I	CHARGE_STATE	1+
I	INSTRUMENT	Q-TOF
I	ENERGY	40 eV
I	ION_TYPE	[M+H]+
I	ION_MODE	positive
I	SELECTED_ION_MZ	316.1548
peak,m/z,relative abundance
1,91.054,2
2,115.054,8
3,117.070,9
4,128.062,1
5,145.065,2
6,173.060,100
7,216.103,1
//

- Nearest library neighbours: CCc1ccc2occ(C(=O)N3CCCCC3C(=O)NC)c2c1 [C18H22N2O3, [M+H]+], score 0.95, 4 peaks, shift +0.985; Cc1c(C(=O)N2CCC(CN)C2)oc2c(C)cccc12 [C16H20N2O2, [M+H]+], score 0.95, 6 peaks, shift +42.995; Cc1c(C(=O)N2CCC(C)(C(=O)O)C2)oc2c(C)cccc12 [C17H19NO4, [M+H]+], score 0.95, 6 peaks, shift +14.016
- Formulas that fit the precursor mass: C18H21NO4 (+1.5 ppm), C8H19F2N7O4 (+2.7 ppm), C16H18FN5O (-6.4 ppm), C8H20ClF2N9 (-7.3 ppm); 35 CHNOPSFCl formulas within 10 ppm
- Which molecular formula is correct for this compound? C18H21NO4
- Which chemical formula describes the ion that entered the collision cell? C18H22NO4+
- Label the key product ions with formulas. 173.060 C11H9O2+; 117.070 C9H9+; 115.054 C9H7+
- Output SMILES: Cc1c(C(=O)N2CCOC3COCCC32)oc2c(C)cccc12
